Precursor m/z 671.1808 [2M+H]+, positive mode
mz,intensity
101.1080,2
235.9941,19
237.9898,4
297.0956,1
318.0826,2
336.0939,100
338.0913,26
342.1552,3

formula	C16H18ClN3OS
fragments	336.0939 C16H19ClN3OS+
smiles	NCC1CCN(C(=O)Cc2csc(-c3ccccc3Cl)n2)C1
instrument	Bruker timsTOF Pro 2
collision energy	stepped 20/40/60 eV
ccs	238.8
